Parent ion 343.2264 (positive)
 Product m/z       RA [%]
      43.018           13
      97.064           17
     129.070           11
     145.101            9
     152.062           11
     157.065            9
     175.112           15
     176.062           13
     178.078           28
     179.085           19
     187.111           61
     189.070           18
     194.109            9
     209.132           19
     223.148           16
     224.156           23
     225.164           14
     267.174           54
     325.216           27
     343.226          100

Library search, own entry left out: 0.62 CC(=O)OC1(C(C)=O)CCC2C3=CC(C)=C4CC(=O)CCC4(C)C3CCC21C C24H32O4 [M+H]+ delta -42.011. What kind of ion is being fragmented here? [M+H]+. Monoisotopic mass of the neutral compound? 342.2195. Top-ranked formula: C22H30O3. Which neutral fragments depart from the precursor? H2O (water) to 325.216. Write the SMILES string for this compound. CC(=O)C1(O)CCC2C3C=C(C)C4=CC(=O)CCC4(C)C3CCC21C. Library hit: megestrol. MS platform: Orbitrap ID-X, MSn scans merged into one pseudo-MS2. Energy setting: NCE 20/30/40/60 merged.
